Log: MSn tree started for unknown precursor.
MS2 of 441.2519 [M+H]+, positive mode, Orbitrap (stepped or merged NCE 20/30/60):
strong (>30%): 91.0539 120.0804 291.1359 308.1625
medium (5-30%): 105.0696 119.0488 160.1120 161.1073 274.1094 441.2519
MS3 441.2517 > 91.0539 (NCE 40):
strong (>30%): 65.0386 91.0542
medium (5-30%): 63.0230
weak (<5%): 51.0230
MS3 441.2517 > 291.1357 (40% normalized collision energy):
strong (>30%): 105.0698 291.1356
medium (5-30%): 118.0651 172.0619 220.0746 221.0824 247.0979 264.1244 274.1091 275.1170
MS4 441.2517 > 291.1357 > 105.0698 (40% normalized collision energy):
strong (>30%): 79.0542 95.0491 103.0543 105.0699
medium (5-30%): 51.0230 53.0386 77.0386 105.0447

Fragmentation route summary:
C25H29N8+ -(C18H22N8)-> C7H7+
C25H29N8+ -(C9H14N2)-> C16H15N6+ -(C8H6N6)-> C8H9+
{"formula": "C25H28N8", "smiles": "NCc1cccc(CNc2ncnc3c(N4CCN(Cc5ccccc5)CC4)ncnc23)c1"}
